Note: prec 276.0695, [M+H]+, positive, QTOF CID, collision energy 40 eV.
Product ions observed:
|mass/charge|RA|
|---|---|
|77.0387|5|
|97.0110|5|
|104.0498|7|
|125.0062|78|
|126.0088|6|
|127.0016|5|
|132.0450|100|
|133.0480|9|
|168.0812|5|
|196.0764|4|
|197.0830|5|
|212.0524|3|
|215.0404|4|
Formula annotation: C14H13NO3S. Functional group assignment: carboxylic acid; amide; benzene ring; thiophene. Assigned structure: Cc1ccc(C(=O)Nc2cccc(CC(=O)O)c2)s1.
